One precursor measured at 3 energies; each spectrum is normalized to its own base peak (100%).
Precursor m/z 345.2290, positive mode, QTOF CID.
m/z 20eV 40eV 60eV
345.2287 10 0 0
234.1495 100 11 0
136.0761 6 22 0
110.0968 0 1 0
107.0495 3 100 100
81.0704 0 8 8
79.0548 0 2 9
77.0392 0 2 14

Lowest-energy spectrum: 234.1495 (C14H20NO2+) on top. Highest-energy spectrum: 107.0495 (C7H7O+) on top.
{"adduct": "[M+H]+", "formula": "C19H28N4O2", "smiles": "CCn1c(C)nnc1CN(Cc1cccc(O)c1)C1CCC(O)CC1"}
